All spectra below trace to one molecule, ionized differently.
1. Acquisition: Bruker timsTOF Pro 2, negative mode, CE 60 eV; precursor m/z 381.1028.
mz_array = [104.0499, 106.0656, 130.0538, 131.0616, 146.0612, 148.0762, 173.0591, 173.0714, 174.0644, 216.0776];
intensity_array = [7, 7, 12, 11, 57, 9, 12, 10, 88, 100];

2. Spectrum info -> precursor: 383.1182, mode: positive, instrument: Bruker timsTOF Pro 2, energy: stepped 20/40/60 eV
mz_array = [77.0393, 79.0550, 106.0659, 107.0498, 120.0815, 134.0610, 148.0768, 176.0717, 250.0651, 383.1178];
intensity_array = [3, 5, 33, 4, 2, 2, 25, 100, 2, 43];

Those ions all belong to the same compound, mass 382.1101 from 381.1028 as [M-H]-; 382.1109 from 383.1182 as [M+H]+.
formula	C19H18N4O3S
fragments	from the [M+H]+ precursor, 176.0717 C10H10NO2+, 148.0768 C9H10NO+, 107.0498 C7H7O+, 106.0659 C7H8N+, 79.0550 C6H7+
smiles	COc1ccc(-c2nsc(NC(=O)c3cc(NC(C)=O)ccc3C)n2)cc1
